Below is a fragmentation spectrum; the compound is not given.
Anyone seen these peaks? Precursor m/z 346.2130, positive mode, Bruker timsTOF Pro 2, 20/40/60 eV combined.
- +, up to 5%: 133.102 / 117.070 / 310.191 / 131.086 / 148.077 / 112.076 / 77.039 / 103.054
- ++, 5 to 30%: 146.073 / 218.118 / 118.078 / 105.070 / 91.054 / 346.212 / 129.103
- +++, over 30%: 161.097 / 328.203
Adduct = [M+H]+
Formula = C19H27N3O3
Smiles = CC(C)(C)c1ccc(C(=O)NCC(=O)NC2CCNC(=O)CC2)cc1
